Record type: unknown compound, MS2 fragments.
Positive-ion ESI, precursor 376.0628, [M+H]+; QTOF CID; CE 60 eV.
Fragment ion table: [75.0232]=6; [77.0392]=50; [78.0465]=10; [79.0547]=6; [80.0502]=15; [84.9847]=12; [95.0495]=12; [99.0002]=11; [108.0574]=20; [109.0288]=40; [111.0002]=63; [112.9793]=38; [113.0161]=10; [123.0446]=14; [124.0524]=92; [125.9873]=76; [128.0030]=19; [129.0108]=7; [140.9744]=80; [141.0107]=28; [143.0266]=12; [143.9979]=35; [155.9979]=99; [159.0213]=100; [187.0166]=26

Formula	C15H18ClNO6S
Smiles	COc1cc(OC)c(S(=O)(=O)N2C3CCC2C(C(=O)O)C3)cc1Cl
Name	7-(5-chloro-2,4-dimethoxybenzenesulfonyl)-7-azabicyclo[2.2.1]heptane-2-carboxylic acid
